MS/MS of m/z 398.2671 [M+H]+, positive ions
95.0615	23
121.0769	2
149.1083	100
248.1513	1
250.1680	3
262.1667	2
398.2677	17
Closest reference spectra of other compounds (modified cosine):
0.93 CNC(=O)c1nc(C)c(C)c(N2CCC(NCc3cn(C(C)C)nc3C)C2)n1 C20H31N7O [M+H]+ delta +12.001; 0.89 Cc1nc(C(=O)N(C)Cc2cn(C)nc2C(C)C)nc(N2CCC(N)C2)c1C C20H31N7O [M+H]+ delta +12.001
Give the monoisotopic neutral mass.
397.2590
Which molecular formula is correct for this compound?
C21H31N7O
Report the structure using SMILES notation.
CNC(=O)c1nc(C)c(C)c(N2CCC(NCc3cnn(C4CCC4)c3C)C2)n1
MS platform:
Bruker timsTOF Pro 2
CE:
20/40/60 eV combined
Collision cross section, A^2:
203.7
